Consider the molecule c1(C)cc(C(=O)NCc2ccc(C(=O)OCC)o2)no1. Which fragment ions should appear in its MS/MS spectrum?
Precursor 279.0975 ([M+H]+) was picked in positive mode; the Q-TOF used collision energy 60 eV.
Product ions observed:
68.050 2 C4H6N+
69.034 13 C4H5O+
79.018 100 C5H3O+
81.034 2 C5H5O+
84.045 5 C4H6NO+
95.014 2 C5H3O2+
97.029 34 C5H5O2+
110.024 24 C5H4NO2+
125.024 25 C6H5O3+
